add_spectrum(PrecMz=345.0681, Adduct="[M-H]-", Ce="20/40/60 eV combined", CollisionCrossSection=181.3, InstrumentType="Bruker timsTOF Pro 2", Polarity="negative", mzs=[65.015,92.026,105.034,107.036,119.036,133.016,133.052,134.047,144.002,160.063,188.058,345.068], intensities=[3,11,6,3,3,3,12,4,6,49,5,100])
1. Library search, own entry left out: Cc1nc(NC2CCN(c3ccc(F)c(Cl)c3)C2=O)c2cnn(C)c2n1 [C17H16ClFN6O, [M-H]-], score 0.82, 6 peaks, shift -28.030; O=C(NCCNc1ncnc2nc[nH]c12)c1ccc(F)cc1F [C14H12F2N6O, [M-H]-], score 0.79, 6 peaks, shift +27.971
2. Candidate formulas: C9H16F2N4O6S (-1.4 ppm), C21H15O3P (-1.5 ppm), C11H14N4O9 (-2.0 ppm), C15H12ClFN6O (+2.5 ppm), C14H19ClF4OS (-7.9 ppm); 113 CHNOPSFCl formulas within 10 ppm
3. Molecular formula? C15H12ClFN6O
4. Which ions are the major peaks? 160.063 C7H6N5-; 144.002 C6H4ClFN-; 133.052 C6H5N4-
5. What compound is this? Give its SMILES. O=C1C(Nc2ncnc3[nH]ncc23)CCN1c1ccc(F)c(Cl)c1
